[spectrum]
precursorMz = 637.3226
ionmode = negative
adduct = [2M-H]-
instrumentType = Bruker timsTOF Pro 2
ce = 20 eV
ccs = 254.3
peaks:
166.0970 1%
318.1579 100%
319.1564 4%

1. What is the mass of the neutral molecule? 319.1644
2. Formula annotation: C15H21N5O3
3. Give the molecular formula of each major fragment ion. 318.1579 C15H20N5O3-
4. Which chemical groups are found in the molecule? carboxylic acid; amide; pyrazole
5. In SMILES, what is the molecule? CC(C)(C)c1cc(C(=O)Nc2ccn(C(C)(C)C(=O)O)n2)[nH]n1
6. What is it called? 2-[3-(3-tert-butyl-1H-pyrazole-5-amido)-1H-pyrazol-1-yl]-2-methylpropanoic acid
